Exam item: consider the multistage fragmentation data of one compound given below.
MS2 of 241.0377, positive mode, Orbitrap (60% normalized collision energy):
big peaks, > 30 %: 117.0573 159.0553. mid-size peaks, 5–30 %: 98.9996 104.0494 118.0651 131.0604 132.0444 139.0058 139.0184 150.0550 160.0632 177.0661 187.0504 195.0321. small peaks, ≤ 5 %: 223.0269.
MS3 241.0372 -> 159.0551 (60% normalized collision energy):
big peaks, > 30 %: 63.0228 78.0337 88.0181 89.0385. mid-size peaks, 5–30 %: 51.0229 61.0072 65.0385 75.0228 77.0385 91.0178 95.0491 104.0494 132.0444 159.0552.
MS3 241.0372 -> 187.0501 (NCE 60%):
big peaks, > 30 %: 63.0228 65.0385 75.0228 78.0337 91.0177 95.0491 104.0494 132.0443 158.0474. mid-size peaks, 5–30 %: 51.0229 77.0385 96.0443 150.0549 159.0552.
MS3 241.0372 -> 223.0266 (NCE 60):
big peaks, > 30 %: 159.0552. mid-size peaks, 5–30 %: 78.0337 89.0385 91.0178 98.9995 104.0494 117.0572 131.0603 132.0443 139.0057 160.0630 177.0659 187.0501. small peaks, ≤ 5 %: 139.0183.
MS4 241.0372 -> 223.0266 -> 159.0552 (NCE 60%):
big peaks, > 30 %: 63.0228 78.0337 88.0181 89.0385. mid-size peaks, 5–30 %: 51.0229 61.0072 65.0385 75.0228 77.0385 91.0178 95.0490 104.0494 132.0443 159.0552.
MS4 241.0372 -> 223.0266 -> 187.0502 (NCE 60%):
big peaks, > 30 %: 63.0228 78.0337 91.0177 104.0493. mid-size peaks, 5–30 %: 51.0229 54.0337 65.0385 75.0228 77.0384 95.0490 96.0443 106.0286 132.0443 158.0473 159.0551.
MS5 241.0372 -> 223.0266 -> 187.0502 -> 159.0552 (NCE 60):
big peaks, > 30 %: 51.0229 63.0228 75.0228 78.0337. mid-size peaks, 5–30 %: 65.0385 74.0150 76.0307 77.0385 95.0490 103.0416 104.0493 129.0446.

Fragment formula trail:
C10H10ClN2O3+ -(CH3ClO2)-> C9H7N2O+
C10H10ClN2O3+ -(ClH3O)-> C10H7N2O2+
C10H10ClN2O3+ -(H2O)-> C10H8ClN2O2+ -(CHClO)-> C9H7N2O+
C10H10ClN2O3+ -(H2O)-> C10H8ClN2O2+ -(ClH)-> C10H7N2O2+ -(CO)-> C9H7N2O+
Question: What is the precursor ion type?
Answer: [M+H]+
Question: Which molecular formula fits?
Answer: C10H9ClN2O3
Question: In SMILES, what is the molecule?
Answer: C(=O)(O)c1ccc(Cl)c(N2CCNC2=O)c1
